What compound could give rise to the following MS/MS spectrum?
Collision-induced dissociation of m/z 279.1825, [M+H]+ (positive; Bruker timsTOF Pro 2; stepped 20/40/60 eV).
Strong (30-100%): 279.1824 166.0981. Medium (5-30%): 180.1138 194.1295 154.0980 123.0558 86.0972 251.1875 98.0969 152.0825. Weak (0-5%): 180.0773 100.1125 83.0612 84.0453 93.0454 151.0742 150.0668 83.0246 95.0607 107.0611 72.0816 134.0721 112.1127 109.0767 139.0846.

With [M+H]+ as the ion type, we get M = 279.1825 - 1.0073 = 278.1752.
9 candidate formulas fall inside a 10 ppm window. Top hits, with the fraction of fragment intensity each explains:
C14H22N4O2 +3.4 ppm, 88%
C9H23ClN8 +6.5 ppm, 7%
C9H20F2N8 -9.6 ppm, 8%
Peak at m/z 251.1875: consistent with C13H23N4O+ from C14H22N4O2, impossible for C9H20F2N8.
Best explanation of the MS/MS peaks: C14H22N4O2 (+3.4 ppm, RDBE 6).
My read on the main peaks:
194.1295 C10H16N3O+, loss of C4H7NO
180.1138 C9H14N3O+, loss of C5H9NO
166.0981 C8H12N3O+, loss of C6H11NO
154.0980 C7H12N3O+, loss of C7H11NO
123.0558 C6H7N2O+, loss of C8H16N2O
Substructure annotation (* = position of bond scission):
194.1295 *CCCN(C*)c1nc(C)cc(OC)n1
123.0558 *c1nc(C)cc(OC)n1
The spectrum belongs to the C14H22N4O2 compound CCCN1CCCN(c2nc(C)cc(OC)n2)CC1=O.
